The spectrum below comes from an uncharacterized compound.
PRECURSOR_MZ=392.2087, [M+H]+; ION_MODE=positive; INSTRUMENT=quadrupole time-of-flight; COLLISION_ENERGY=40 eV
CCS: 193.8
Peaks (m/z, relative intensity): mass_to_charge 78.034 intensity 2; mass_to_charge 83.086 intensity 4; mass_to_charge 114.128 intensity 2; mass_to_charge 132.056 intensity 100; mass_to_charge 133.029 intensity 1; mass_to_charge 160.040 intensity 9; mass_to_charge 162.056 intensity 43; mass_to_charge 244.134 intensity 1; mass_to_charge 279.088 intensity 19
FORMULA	C22H25N5O2
SMILES	CN(C(=O)c1ccccc1C(=O)NCc1nnc2ccccn12)C1CCCCC1
